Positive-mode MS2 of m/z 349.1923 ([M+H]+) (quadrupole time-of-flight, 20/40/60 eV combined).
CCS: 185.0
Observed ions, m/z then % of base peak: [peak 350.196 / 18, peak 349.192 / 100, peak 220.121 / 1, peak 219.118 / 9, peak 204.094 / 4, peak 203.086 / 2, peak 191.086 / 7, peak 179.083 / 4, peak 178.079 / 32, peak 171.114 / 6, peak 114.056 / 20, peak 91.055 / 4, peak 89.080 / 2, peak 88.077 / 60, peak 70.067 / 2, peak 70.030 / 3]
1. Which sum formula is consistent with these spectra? C22H24N2O2
2. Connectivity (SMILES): O=C(NCC1CC2c3ccccc3C1c1ccccc12)N1CCOCC1
